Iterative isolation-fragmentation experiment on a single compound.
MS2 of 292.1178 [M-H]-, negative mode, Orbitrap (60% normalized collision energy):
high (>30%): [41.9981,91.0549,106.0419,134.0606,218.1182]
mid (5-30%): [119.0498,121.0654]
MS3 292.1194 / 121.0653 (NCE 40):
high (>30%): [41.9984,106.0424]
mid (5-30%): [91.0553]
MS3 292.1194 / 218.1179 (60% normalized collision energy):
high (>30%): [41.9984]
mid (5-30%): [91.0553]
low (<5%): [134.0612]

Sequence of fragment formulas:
C15H18NO5-, minus C7H9NO4 gives C8H9O-
C15H18NO5-, minus C2H2O3 gives C13H16NO2-
Formula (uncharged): C15H19NO5
Resolved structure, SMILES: c1(C(=O)NCC2CCCO2)cc(C(=O)O)c(OC)cc1C
Structure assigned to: 2-methoxy-4-methyl-5-{[(oxolan-2-yl)methyl]carbamoyl}benzoic acid
